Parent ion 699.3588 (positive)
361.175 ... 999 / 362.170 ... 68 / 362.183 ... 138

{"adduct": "[2M+Na]+", "formula": "C18H22N6O", "fragments": "361.175 C18H22N6NaO+", "instrument": "Bruker timsTOF Pro 2", "collision_energy": "stepped 20/40/60 eV", "ccs": "273.0"}
